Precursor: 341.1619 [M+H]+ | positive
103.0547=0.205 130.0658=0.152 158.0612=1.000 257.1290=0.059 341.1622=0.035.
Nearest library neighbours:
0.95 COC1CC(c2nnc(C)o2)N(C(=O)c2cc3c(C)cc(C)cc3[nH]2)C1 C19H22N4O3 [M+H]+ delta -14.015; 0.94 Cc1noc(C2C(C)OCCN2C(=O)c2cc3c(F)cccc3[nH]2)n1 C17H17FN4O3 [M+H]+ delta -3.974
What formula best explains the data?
C18H20N4O3
Neutral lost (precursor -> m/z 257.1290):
C3H4N2O
Functional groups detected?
amide, methoxy, benzene ring, indole, pyrrolidine
Which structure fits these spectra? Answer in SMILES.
COC1CC(c2nnc(C)o2)N(C(=O)c2cc3ccc(C)cc3[nH]2)C1
MS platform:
Bruker timsTOF Pro 2
Collision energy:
stepped 20/40/60 eV
Collision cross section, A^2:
183.0
